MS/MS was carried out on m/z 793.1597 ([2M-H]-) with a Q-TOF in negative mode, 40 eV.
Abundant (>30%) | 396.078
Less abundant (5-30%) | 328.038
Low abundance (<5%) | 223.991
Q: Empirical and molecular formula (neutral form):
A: C18H15N5O4S
